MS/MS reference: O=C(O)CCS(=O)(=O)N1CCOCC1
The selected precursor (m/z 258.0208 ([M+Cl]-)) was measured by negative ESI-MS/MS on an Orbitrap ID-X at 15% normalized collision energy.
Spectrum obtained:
222.0438 100 C7H12NO5S-
150.0229 29 C4H8NO3S-
90.9858 19 C2H3O2S-
